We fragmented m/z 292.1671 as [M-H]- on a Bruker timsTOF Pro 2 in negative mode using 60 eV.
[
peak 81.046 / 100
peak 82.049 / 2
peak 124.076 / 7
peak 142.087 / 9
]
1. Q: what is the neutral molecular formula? C15H23N3O3
2. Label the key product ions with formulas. 142.087 C7H12NO2-; 124.076 C7H10NO-; 81.046 C4H5N2-
3. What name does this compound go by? 4-[4-(2-methyl-1H-imidazol-1-yl)butanamido]cyclohexane-1-carboxylic acid
4. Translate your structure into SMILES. Cc1nccn1CCCC(=O)NC1CCC(C(=O)O)CC1
